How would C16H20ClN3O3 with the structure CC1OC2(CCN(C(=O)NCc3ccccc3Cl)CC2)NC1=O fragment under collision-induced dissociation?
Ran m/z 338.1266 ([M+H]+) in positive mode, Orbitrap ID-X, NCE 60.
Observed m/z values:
# ProductMz | Abund | Annotation
70.065 | 100 | C4H8N+
82.065 | 89 | C5H8N+
125.015 | 43 | C7H6Cl+
44.013 | 19 | CH2NO+
125.070 | 11 | C6H9N2O+
42.034 | 9 | C2H4N+
100.075 | 8 | C5H10NO+
72.044 | 7 | C3H6NO+
67.041 | 5 | C4H5N+
55.018 | 5 | C3H3O+
111.055 | 5 | C5H7N2O+
71.049 | 4 | C4H7O+
